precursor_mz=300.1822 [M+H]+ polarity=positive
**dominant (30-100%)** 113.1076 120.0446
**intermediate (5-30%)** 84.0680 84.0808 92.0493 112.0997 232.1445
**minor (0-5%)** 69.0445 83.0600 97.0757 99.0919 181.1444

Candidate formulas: C8H23ClFN9 (+0.1 ppm), C16H21N5O (+1.0 ppm), C16H29NS2 (+2.6 ppm); 16 CHNOPSFCl formulas within 10 ppm. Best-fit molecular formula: C16H21N5O. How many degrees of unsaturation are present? 9. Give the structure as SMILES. CCN1CCN(C(=O)Cc2ccncc2)CC1c1ncc[nH]1. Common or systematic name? 1-[4-ethyl-3-(1H-imidazol-2-yl)piperazin-1-yl]-2-(pyridin-4-yl)ethan-1-one. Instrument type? Bruker timsTOF Pro 2. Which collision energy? 40 eV. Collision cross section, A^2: 165.1.
